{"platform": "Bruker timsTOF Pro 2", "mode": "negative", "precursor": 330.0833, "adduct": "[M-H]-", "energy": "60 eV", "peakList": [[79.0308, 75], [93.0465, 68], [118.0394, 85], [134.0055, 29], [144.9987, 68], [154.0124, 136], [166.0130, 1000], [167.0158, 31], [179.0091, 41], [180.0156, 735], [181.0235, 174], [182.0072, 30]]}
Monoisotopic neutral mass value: 331.0903
Ion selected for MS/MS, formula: C15H13FN5OS-
Proposed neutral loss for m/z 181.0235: C7H7N3O
Formula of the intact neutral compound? C15H14FN5OS
How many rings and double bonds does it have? 11
Output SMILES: Cc1cc2sc(NC(=O)N(C)Cc3cnccn3)nc2cc1F
